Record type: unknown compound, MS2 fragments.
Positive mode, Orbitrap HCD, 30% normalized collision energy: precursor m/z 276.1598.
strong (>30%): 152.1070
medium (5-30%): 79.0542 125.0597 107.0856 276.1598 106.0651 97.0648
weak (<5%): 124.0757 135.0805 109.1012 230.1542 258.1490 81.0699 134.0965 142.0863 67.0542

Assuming [M+H]+, what neutral mass results? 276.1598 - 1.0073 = 275.1525 Da.
Exam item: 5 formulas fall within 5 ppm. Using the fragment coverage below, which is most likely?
C9H21N7OS -1.1 ppm, 90%
C16H21NO3 +1.4 ppm, 100%
C14H23F2NS +2.2 ppm, 25%
C13H22FNO4 -2.8 ppm, 91%
C11H22ClN5O +4.5 ppm, 82%
Given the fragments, C16H21NO3 is the most plausible formula (+1.4 ppm; RDBE 7).
With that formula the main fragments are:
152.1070 C9H14NO+, loss of C7H8O2
135.0805 C9H11O+, loss of C7H11NO2
125.0597 C7H9O2+, loss of C9H13NO
124.0757 C7H10NO+, loss of C9H12O2
109.1012 C8H13+, loss of C8H9NO3
107.0856 C8H11+, loss of C8H11NO3
106.0651 C7H8N+, loss of C9H14O3
97.0648 C6H9O+, loss of C10H13NO2
79.0542 C6H7+, loss of C10H15NO3
Pretty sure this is O=C(O)C1CC=CC(NC(=O)C2CC3C=CC2CC3)C1 - formula checks out as C16H21NO3.
Without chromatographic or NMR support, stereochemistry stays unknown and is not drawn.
